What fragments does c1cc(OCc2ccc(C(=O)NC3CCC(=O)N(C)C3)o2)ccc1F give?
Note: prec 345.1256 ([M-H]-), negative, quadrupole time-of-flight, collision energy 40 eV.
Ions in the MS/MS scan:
80.0268[3] = C5H4O-
95.0382[6] = C5H5NO-
96.0444[4] = C5H6NO-
111.0253[100] = C6H4FO-
122.0245[23] = C6H4NO2-
123.0327[30] = C6H5NO2-
124.0402[7] = C6H6NO2-
205.0982[2] = C11H13N2O2-
219.0773[4] = C11H11N2O3-
234.1005[12] = C12H14N2O3-
Collision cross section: 189.1
